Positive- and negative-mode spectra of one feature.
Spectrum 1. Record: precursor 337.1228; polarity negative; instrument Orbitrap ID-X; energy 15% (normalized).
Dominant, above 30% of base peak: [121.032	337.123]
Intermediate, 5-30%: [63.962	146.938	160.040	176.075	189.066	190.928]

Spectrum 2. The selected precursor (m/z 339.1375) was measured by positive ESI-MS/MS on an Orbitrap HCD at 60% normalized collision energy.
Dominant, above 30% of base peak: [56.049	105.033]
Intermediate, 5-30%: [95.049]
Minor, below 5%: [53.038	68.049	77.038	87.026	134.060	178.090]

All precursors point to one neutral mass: 338.1301 from 337.1228 as [M-H]-; 338.1302 from 339.1375 as [M+H]+.
Q: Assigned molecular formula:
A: C16H22N2O4S
Q: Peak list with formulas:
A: from the [M-H]- precursor, 189.066 C10H9N2O2-; 176.075 C7H14NO2S-; 160.040 C9H6NO2-; 121.032 C4H9O2S-; 63.962 O2S-
Q: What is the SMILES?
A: CC(C)CS(=O)(=O)C1CN(C(=O)CNC(=O)c2ccccc2)C1
